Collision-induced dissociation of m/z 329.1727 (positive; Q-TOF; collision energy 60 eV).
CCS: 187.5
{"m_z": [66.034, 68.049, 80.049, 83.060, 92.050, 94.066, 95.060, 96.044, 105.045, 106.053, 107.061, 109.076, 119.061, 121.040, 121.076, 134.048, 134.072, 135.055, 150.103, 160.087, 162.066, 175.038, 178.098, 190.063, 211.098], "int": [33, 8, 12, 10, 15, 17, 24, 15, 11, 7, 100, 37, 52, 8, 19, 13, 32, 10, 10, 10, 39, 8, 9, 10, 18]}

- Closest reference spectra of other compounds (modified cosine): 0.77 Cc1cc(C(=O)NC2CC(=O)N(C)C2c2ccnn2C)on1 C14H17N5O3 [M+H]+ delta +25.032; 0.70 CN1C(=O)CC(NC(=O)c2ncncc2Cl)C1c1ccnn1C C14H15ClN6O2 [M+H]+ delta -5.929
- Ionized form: [M+H]+
- Monoisotopic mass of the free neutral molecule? 328.1648
- MolecularFormula: C16H20N6O2
- What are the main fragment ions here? 162.066 C8H8N3O+, 119.061 C7H7N2+, 107.061 C6H7N2+
- Inferred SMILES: Cc1cc(C(=O)NC2CC(=O)N(C)C2c2ccnn2C)nc(C)n1
